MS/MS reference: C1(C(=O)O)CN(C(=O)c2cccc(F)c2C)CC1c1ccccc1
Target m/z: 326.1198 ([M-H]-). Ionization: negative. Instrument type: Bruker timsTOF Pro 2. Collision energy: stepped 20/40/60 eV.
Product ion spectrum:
115.0556:3[C9H7-] 117.0713:100[C9H9-] 152.0517:96[C8H7FNO-] 282.1302:17[C18H17FNO-] 326.1211:78[C19H17FNO3-]
Collision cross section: 180.3
